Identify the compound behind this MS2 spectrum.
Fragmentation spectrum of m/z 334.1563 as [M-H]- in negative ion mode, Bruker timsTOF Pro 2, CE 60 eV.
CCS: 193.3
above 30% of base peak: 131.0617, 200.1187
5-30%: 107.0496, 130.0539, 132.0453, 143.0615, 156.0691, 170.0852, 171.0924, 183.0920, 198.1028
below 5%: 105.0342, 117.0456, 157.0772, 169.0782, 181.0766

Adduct [M-H]- -> M = 334.1563 + 1.0073 = 335.1636 Da
formula_candidates=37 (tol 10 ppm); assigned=C20H21N3O2; error=+0.6 ppm; rdbe=12
The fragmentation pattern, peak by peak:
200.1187 C12H14N3-, loss of C8H6O2
183.0920 C12H11N2-, loss of C8H9NO2
171.0924 C11H11N2-, loss of C9H9NO2
170.0852 C11H10N2-, loss of C9H10NO2
156.0691 C10H8N2-, loss of C10H12NO2
143.0615 C9H7N2-, loss of C11H13NO2
132.0453 C8H6NO-, loss of C12H14N2O
131.0617 C8H7N2-, loss of C12H13NO2
130.0539 C8H6N2-, loss of C12H14NO2
Substructures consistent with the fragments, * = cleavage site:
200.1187 *N1CCCC(c2nc3ccccc3[nH]2)C1
183.0920 *CCCC(C*)c1nc2ccccc2[nH]1
131.0617 *C(*)c1nc2ccccc2[nH]1
130.0539 *C(*)c1nc2ccccc2[nH]1
Final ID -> Cc1ccc(O)c(C(=O)N2CCCC(c3nc4ccccc4[nH]3)C2)c1 | C20H21N3O2
Positional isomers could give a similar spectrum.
